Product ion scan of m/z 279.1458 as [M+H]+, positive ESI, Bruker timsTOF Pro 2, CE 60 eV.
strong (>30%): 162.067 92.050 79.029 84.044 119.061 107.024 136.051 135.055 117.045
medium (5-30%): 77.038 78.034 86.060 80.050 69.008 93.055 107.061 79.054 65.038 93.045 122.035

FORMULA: C13H18N4O3
SMILES: COC1CN(C(=O)Nc2ccc(C3CC3)nn2)CCO1
